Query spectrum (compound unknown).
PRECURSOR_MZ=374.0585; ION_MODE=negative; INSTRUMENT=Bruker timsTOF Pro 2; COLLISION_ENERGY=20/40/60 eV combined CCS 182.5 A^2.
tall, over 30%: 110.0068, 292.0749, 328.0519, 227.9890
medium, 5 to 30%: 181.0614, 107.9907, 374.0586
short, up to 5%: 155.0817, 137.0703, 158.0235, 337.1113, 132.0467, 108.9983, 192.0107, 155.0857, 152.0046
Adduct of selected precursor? [M+HCOO]-. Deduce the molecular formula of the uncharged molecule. C13H16ClN3O3S. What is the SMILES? O=C(NCCCN1C(=O)CCC1=O)NCc1ccc(Cl)s1.
